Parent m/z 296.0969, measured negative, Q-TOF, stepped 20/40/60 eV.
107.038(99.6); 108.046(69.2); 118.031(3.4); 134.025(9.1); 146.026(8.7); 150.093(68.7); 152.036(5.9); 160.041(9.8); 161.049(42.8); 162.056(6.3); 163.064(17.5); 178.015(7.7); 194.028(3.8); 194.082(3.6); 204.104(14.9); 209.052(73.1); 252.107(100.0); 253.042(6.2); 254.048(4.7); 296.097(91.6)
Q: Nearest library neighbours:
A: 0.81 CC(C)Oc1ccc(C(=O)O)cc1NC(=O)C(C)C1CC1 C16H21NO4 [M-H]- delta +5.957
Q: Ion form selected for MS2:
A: [M-H]-
Q: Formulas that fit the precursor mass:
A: C11H20FNO5S (-1.5 ppm), C14H19NO4S (+2.3 ppm), C9H14F3N5O3 (-2.3 ppm), C14H16FNO5 (+9.8 ppm); 31 CHNOPSFCl formulas within 10 ppm
Q: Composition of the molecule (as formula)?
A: C14H19NO4S
Q: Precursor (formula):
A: C14H18NO4S-
Q: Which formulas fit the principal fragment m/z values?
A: 252.107 C13H18NO2S-; 209.052 C10H11NO2S-; 107.038 C6H5NO-
Q: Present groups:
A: carboxylic acid, amide, thioether, benzene ring
Q: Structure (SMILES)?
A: CSC(C)C(=O)Nc1cc(C(=O)O)ccc1OC(C)C
